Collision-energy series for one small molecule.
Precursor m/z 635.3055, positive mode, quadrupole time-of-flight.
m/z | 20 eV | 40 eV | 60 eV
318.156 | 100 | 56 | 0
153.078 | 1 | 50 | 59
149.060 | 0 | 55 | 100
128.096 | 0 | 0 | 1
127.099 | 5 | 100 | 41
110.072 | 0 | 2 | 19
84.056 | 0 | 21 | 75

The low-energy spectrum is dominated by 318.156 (C15H20N5O3+), the high-energy spectrum by 149.060 (C9H9O2+).
Adduct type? [2M+H]+. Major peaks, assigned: 318.156 C15H20N5O3+; 153.078 C6H9N4O+; 149.060 C9H9O2+; 127.099 C5H11N4+; 110.072 C5H8N3+; 84.056 C3H6N3+. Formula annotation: C15H19N5O3. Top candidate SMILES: CC(NC(=O)NCc1ccc2c(c1)OCCO2)c1nncn1C.
